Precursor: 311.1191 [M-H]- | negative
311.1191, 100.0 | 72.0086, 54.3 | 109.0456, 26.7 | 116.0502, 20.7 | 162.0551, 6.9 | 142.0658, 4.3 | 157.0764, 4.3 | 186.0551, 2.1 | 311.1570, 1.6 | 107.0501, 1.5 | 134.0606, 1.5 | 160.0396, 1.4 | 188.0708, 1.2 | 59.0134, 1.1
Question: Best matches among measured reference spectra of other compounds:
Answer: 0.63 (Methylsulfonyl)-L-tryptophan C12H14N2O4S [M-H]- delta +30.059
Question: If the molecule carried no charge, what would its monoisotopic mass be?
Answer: 312.1274
Question: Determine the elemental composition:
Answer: C18H17FN2O2
Question: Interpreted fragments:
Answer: 162.0551 C9H8NO2-, 142.0658 C10H8N-, 116.0502 C8H6N-, 109.0456 C7H6F-, 72.0086 C2H2NO2-
Question: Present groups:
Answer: carboxylic acid, secondary amine, benzene ring, indole, aryl fluoride
Question: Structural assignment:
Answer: O=C(O)C(Cc1c[nH]c2ccccc12)NCc1ccccc1F
Question: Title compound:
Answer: N-(2-fluorobenzyl)tryptophan
Question: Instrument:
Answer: Orbitrap ID-X
Question: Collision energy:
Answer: NCE 20/30/60 merged
